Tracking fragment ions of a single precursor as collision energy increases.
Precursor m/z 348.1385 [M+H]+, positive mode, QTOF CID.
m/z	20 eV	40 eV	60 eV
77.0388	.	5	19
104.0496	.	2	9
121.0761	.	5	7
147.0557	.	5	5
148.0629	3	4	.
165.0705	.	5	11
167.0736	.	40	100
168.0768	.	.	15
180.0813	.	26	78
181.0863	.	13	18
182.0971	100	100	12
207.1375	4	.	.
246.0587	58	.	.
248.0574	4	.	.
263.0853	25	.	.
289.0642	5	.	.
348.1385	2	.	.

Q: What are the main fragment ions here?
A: 263.0853 C13H15N2O2S+; 246.0587 C13H12NO2S+; 77.0388 C6H5+
Q: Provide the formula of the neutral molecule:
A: C17H21N3O3S
Q: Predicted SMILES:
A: CCCNC(=O)NCc1ccccc1NS(=O)(=O)c1ccccc1
